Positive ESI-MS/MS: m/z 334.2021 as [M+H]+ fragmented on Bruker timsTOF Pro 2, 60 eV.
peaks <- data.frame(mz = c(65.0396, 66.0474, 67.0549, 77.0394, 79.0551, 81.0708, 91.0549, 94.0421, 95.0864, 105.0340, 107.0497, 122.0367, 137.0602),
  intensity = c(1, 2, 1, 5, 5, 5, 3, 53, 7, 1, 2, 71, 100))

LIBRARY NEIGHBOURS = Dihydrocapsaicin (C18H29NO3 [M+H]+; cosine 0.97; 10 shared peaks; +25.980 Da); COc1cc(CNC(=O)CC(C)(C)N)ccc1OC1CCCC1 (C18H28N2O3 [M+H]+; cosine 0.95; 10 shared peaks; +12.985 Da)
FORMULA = C19H27NO4
DIAGNOSTIC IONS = 91.0549 = benzyl/tropylium; 77.0394 = phenyl
SMILES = COc1cc(CN(C(=O)CC2CCCCC2O)C2CC2)ccc1O
